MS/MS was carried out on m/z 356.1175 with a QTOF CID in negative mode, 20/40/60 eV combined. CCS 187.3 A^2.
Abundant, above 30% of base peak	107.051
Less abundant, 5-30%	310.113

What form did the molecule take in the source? [M+HCOO]-. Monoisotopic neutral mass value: 311.1191. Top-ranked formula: C15H21NO4S. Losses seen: CH2O2 (formic acid from the adduct) to 310.113. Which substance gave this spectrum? 2-(1,1-dioxo-1lambda6-thiolan-3-yl)-N-[2-(4-methylphenoxy)ethyl]acetamide. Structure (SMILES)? Cc1ccc(OCCNC(=O)CC2CCS(=O)(=O)C2)cc1.
